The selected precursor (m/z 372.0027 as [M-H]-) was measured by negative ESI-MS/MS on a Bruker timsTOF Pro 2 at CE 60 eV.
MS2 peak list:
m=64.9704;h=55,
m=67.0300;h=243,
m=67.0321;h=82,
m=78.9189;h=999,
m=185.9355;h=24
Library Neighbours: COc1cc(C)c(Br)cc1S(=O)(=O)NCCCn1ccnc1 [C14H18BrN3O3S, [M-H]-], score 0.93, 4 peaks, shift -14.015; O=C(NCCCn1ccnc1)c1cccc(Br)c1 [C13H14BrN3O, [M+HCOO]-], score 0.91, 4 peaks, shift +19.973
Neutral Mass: 373.0096
Formula: C13H16BrN3O3S
Diagnostic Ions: 78.9189 = bromide
Smiles: COc1ccc(Br)cc1S(=O)(=O)NCCCn1ccnc1
